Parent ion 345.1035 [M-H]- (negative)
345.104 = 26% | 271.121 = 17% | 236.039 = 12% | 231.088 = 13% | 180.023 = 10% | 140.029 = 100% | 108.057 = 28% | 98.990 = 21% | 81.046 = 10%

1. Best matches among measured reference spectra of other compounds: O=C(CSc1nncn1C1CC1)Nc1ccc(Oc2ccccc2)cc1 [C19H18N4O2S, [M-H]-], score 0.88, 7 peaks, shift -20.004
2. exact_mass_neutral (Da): 346.1100
3. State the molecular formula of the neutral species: C16H18N4O3S
4. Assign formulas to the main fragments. 236.039 C11H10NO3S-, 140.029 C5H6N3S-, 108.057 C5H6N3-
5. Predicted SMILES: C=CCn1cnnc1SCC(=O)Nc1ccc2c(c1)OCCCO2
6. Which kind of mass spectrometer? Bruker timsTOF Pro 2
7. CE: 20/40/60 eV combined
8. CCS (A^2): 183.0
